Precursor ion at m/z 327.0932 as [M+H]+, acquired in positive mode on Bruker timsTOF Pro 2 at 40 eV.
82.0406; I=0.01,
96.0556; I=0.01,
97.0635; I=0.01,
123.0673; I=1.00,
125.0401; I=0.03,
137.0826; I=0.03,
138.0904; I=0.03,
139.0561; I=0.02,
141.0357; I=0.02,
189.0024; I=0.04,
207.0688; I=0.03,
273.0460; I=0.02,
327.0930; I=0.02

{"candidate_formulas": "C13H15FN4O3S (+3.2 ppm), C7H18Cl2F2N6O2 (+7.0 ppm), C10H19FN4O3S2 (-7.2 ppm); 79 CHNOPSFCl formulas within 10 ppm", "formula": "C13H15FN4O3S", "fragments": "189.0024 C7H6FO3S+", "smiles": "n1cnn2c1N(S(=O)(=O)c1ccc(OC)c(F)c1)C(C)CC2"}
